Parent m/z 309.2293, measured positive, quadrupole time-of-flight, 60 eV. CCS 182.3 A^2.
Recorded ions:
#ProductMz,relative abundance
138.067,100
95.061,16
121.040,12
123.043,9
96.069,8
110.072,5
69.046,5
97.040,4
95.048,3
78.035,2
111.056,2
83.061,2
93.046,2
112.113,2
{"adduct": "[M+H]+", "neutral_mass": "308.2212", "formula": "C16H28N4O2", "rdbe": "5", "groups": "alcohol; urea; piperidine; pyrazole", "smiles": "Cc1nn(C(C)C)c(C)c1NC(=O)N1CCC(C(C)O)CC1"}
